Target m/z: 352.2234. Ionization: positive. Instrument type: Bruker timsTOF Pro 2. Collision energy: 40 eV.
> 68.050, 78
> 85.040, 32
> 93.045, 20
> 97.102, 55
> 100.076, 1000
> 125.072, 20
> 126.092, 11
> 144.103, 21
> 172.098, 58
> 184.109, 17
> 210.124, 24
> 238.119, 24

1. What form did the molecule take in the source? [M+H]+
2. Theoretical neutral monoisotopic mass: 351.2158
3. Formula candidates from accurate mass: C18H29N3O4 (+0.9 ppm), C11H29N9O2S (-1.0 ppm), C21H28F3N (-3.6 ppm), C18H29F4NO (-6.8 ppm), C14H33N5OS2 (+9.9 ppm); 26 CHNOPSFCl formulas within 10 ppm
4. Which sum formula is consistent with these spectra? C18H29N3O4
5. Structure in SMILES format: COC1CC(c2nnc(C)o2)N(C(=O)C(C)OC2CCCC(C)C2)C1
6. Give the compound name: 1-[(2R,4S)-4-methoxy-2-(5-methyl-1,3,4-oxadiazol-2-yl)pyrrolidin-1-yl]-2-[(3-methylcyclohexyl)oxy]propan-1-one
